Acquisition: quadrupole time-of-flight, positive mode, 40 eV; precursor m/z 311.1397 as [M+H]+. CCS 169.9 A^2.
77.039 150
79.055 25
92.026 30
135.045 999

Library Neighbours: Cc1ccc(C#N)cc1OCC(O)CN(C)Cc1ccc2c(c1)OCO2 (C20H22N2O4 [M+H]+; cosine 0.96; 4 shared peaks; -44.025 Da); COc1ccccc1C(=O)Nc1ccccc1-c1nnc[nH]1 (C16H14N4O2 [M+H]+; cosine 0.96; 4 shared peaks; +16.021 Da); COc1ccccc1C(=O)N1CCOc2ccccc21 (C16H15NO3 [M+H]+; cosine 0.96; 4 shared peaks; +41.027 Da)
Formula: C18H18N2O3
Groups: amide; lactam; methoxy; benzene ring
Smiles: COc1ccccc1C(=O)N1CC(C)C(=O)Nc2ccccc21
